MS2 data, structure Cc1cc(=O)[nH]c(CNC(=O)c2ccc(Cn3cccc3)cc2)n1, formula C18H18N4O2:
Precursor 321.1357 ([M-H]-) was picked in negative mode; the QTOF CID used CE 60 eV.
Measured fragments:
strong (>30%): 109.040
medium (5-30%): 164.046 136.051
weak (<5%): 134.035 108.032 120.032
Ion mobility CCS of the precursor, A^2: 202.2
